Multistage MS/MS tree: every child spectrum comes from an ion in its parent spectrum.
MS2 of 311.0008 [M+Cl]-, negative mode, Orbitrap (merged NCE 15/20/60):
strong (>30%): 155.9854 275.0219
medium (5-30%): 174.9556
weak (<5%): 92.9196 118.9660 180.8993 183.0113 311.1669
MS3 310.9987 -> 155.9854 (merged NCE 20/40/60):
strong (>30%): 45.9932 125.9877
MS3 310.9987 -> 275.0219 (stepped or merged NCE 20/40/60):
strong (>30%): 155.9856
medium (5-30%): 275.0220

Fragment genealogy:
C13H9Cl2N2O3- -(C7H6ClNO)-> C6H3ClNO2-
C13H9Cl2N2O3- -(ClH)-> C13H8ClN2O3-
formula	C13H9ClN2O3
smiles	O=C(Nc1ccccc1)c1cc([N+](=O)[O-])ccc1Cl
